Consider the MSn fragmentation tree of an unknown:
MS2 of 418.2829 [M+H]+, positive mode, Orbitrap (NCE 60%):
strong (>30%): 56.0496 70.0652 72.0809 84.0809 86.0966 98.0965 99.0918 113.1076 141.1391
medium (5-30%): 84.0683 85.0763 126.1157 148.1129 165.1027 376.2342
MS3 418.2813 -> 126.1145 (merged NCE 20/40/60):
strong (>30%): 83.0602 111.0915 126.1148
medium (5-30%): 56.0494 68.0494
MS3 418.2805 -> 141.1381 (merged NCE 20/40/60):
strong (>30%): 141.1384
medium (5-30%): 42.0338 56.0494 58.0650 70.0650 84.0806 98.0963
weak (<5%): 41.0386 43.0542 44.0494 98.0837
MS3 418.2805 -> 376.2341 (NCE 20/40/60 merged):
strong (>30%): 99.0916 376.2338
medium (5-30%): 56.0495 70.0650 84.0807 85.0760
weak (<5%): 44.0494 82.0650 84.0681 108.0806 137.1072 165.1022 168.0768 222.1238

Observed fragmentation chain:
C22H36N5O3+ -(C15H22N3O3)-> C7H14N2+
C22H36N5O3+ -(C14H19N3O3)-> C8H17N2+
C22H36N5O3+ -(C3H6)-> C19H30N5O3+
- Neutral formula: C22H35N5O3
- In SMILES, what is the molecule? CC(C)N1CCN(CC#CCOC2CCN(c3cc(=O)n(C)c(=O)n3C)CC2)CC1
